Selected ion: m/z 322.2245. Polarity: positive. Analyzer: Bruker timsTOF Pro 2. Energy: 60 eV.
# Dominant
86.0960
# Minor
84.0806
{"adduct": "[M+H]+", "candidate_formulas": "C16H27N5O2 (+2.3 ppm), C15H32ClN3O2 (-3.4 ppm), C16H35NOS2 (+3.8 ppm), C13H31N5O2S (-8.2 ppm); 10 CHNOPSFCl formulas within 10 ppm", "formula": "C16H27N5O2", "smiles": "CCN(CC)CC(=O)N1CCN(Cc2noc(C3CC3)n2)CC1"}
